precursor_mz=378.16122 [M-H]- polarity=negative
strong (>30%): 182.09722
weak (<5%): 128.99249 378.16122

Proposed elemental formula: C25H21N3O. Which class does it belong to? Phenylpyridines. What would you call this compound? Wnt-C59. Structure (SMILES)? c1cc(NC(=O)Cc2ccc(-c3ccnc(C)c3)cc2)ccc1-c1cccnc1. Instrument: Orbitrap ID-X, MSn scans merged into one pseudo-MS2. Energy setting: merged NCE 20/30/40/60.
